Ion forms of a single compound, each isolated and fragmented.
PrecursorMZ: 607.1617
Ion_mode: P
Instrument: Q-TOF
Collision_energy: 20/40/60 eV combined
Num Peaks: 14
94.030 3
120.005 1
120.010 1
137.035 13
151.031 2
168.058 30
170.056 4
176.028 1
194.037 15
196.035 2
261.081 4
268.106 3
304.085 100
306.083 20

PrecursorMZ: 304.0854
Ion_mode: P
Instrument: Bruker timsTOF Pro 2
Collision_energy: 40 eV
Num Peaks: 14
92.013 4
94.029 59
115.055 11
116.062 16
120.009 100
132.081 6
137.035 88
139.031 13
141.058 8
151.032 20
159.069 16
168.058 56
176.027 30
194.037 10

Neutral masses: 303.0772 from 607.1617 as [2M+H]+, 303.0781 from 304.0854 as [M+H]+.
FORMULA: C15H14ClN3O2
FRAGMENTS: from the [2M+H]+ precursor, 304.085 C15H15ClN3O2+; 194.037 C10H9ClNO+; 168.058 C9H11ClN+; 137.035 C6H5N2O2+; 94.030 C5H4NO+
SMILES: NC(=O)c1c[nH]c(C(=O)N2CCc3c(Cl)cccc3C2)c1
